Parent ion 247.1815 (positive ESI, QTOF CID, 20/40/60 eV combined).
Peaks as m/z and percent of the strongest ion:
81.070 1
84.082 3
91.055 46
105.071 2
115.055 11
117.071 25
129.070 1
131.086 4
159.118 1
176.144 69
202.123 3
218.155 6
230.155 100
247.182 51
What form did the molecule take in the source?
[M+H]+
Characteristic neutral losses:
H3N (ammonia) to 230.155
Formula:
C15H22N2O
In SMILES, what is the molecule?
NCCC(=O)N1CCCCC1Cc1ccccc1
